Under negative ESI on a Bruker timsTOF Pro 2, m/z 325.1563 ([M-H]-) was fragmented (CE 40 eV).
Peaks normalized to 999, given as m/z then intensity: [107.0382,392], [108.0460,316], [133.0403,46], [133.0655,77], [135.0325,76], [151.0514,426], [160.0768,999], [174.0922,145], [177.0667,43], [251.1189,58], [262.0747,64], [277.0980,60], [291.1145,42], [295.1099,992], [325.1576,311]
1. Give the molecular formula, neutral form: C19H22N2O3
2. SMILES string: COc1ccc2c(c1)CC(C)N(C(=O)c1c[nH]c(C)cc1=O)C2C
